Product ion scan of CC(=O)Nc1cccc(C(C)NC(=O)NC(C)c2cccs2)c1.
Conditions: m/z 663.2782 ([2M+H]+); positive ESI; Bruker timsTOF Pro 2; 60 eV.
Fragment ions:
111.0260 27 C6H7S+
120.0820 6 C8H10N+
162.0915 100 C10H12NO+
205.0998 4
Collision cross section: 246.4
